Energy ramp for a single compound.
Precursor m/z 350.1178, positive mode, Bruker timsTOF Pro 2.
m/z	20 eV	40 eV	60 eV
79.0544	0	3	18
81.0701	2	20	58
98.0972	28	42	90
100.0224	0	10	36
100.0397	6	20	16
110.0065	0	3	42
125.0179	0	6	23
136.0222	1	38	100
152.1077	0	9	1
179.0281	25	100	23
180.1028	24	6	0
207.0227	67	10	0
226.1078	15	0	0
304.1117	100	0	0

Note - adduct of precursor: [M+H]+
Give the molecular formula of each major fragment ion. 304.1117 C15H18N3O2S+; 207.0227 C9H7N2O2S+; 180.1028 C10H14NO2+; 179.0281 C8H7N2OS+; 125.0179 C5H5N2S+; 100.0397 C4H6NO2+; 98.0972 C6H12N+; 81.0701 C6H9+
From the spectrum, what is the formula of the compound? C16H19N3O4S
Annotation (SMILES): O=C(CCc1nc(-c2cccs2)no1)NC1(C(=O)O)CCCCC1
